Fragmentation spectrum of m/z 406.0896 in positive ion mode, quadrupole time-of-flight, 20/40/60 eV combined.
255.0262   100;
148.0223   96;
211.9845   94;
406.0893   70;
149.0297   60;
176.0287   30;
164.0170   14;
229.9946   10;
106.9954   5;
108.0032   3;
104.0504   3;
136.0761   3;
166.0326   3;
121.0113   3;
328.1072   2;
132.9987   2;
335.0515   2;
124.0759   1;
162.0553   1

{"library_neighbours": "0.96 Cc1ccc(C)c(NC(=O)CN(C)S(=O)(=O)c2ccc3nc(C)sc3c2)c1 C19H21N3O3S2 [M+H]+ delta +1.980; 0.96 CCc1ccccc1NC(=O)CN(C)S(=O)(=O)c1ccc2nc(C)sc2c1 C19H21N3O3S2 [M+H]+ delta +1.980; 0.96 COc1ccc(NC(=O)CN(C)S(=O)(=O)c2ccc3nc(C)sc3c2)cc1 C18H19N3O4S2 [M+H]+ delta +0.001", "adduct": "[M+H]+", "candidate_formulas": "C18H19N3O4S2 (+1.5 ppm), C9H16ClF3N9O2P (+4.5 ppm), C14H19N3O9S (-4.6 ppm), C18H13F6NO3 (+5.8 ppm); 200 CHNOPSFCl formulas within 10 ppm", "formula": "C18H19N3O4S2", "smiles": "COc1cccc(NC(=O)CN(C)S(=O)(=O)c2ccc3nc(C)sc3c2)c1"}
